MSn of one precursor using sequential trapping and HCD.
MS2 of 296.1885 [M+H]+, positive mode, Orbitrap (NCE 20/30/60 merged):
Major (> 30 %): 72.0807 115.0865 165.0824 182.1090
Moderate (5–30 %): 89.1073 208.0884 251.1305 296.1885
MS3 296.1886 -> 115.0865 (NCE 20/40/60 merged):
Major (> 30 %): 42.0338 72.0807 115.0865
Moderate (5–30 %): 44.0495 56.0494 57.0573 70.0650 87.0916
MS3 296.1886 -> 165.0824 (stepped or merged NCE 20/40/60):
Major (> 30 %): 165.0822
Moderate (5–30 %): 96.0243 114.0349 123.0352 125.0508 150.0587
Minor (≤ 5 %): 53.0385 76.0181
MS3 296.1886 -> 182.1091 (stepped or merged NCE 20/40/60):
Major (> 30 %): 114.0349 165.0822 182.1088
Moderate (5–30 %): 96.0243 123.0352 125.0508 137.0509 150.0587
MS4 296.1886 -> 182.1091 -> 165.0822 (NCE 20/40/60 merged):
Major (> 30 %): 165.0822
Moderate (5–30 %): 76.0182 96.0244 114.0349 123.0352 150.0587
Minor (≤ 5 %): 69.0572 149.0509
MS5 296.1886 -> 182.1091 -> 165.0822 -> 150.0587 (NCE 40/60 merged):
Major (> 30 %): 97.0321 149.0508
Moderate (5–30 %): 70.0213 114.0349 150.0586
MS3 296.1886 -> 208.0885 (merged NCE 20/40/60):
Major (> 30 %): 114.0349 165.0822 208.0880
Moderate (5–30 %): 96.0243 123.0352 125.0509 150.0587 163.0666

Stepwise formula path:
C14H23FN5O+ -(C9H12FN3)-> C5H11N2O+
C14H23FN5O+ -(C5H13N3O)-> C9H10FN2+
C14H23FN5O+ -(C5H10N2O)-> C9H13FN3+ -(H3N)-> C9H10FN2+ -(CH3)-> C8H7FN2+
C14H23FN5O+ -(C4H12N2)-> C10H11FN3O+
formula	C14H22FN5O
smiles	CN(C)CCNC(=O)NC1CCN(c2ncccc2F)C1
